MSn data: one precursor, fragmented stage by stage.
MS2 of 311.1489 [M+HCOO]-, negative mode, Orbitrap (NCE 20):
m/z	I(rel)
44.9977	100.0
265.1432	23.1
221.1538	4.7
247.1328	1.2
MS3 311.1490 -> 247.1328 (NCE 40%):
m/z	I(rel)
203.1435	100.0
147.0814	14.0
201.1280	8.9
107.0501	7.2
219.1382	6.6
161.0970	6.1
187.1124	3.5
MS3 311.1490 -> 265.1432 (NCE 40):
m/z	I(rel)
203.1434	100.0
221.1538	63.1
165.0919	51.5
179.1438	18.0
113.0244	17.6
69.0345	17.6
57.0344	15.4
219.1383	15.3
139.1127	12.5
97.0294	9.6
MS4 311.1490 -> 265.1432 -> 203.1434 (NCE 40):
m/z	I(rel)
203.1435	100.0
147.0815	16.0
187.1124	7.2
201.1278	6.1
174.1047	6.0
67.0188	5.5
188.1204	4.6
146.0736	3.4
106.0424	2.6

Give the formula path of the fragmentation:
C16H23O6- -(CH4O3)-> C15H19O3-
C16H23O6- -(CH2O2)-> C15H21O4- -(CH2O3)-> C14H19O-
Formula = C15H22O4
Np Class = Terpenoids / Sesquiterpenoids / Lactarane sesquiterpenoids
Smiles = CC1(C)CC2C(O)C3=C(CC(C)(O)C2C1)C(=O)OC3
Name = 5,9-dihydroxy-5,7,7-trimethyl-4,5a,6,8,8a,9-hexahydro-1H-azuleno[5,6-c]furan-3-one
Main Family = Russulaceae
